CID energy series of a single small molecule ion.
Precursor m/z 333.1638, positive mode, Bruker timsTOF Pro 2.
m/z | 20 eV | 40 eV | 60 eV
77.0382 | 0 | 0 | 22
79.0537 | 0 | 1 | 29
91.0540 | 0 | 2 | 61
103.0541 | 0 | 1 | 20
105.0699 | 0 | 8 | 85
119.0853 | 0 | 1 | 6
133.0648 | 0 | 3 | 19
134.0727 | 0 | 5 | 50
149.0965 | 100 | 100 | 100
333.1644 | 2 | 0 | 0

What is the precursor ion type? [M+H]+. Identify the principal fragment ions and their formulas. 149.0965 C10H13O+, 134.0727 C9H10O+, 133.0648 C9H9O+, 105.0699 C8H9+, 103.0541 C8H7+, 91.0540 C7H7+, 77.0382 C6H5+. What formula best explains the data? C18H24N2O2S. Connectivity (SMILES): Cc1cc(CN(C)C(=O)Cc2csc(CC)n2)cc(C)c1OC.
